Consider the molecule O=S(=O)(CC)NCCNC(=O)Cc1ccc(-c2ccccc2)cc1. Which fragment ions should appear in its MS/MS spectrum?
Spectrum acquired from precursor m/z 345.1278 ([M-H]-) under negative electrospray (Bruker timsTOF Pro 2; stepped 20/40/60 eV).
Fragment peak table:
strong, 30-100% | 123.024 [C2H7N2O2S-], 151.055 [C4H11N2O2S-]
medium, 5-30% | 91.982 [CH2NO2S-], 167.087 [C13H11-], 177.034 [C5H9N2O3S-], 193.066 [C14H9O-], 345.130 [C18H21N2O3S-]
weak, 0-5% | 64.971 [HO2S-]
CCS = 187.9
